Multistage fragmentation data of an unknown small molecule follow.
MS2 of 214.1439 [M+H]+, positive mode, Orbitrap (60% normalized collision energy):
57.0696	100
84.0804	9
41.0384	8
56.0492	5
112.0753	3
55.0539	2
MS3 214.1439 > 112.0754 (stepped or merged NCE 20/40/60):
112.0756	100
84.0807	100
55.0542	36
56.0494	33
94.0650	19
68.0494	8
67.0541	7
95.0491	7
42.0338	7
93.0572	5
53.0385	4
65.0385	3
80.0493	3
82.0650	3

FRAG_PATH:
C11H20NO3+ -(C5H10O2)-> C6H10NO+
1. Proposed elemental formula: C11H19NO3
2. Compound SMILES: CC(C)(C)C(=O)N1CCC(C(=O)O)CC1
